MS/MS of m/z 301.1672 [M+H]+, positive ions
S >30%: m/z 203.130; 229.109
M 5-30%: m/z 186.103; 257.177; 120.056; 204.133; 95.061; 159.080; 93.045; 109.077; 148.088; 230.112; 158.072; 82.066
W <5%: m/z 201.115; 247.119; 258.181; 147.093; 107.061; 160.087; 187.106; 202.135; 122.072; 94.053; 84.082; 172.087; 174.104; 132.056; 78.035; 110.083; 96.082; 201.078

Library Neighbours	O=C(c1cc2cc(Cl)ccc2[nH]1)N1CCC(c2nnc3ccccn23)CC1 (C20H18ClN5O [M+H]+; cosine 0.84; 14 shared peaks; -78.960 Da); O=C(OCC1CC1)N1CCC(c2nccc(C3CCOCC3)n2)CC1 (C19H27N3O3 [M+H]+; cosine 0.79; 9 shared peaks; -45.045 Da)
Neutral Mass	300.1586
Formula	C16H20N4O2
Neutral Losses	CO2 (carbon dioxide) to 257.177
Groups	carbamate; pyridine; piperidine
Smiles	O=C(OC1CCC1)N1CCC(c2nnc3ccccn23)CC1
Instrument	Bruker timsTOF Pro 2
Collision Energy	40 eV
